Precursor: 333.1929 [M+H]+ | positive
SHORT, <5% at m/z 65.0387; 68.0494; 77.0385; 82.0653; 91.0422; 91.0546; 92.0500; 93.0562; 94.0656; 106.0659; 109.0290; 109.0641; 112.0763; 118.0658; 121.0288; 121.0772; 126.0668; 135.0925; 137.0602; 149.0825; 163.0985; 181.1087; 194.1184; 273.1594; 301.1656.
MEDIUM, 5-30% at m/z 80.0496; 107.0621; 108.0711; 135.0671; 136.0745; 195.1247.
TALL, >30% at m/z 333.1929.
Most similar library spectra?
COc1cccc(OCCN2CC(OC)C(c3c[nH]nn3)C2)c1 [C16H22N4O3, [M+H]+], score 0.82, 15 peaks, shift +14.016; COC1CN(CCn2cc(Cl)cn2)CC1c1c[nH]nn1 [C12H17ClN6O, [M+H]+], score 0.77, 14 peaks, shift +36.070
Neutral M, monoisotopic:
332.1848
Candidate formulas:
C17H24N4O3 (+2.4 ppm), C14H28ClF3N2O (+4.2 ppm), C14H28N4O3S (-7.8 ppm); 25 CHNOPSFCl formulas within 10 ppm
Neutral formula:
C17H24N4O3
Structure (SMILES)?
CCOc1ccccc1OCCN1CC(OC)C(c2c[nH]nn2)C1
Instrument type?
Bruker timsTOF Pro 2
Collision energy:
stepped 20/40/60 eV
Collision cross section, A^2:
175.7
